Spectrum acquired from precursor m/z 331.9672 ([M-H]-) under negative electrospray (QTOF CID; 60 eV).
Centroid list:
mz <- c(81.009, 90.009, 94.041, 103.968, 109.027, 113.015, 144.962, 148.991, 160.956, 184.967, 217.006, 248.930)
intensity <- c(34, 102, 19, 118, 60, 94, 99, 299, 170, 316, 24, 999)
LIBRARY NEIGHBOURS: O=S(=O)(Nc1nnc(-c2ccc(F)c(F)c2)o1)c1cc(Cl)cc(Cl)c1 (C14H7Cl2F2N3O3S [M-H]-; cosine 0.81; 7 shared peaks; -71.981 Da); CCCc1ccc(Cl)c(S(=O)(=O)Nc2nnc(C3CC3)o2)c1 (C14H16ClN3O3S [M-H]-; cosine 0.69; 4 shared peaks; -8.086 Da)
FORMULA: C11H9Cl2N3O3S
FRAGMENTS: 144.962 C6H3Cl2-; 90.009 C4N3-
SMILES: COc1cnc(NS(=O)(=O)c2cccc(Cl)c2Cl)nc1
NAME: 2,3-dichloro-N-(5-methoxypyrimidin-2-yl)benzene-1-sulfonamide
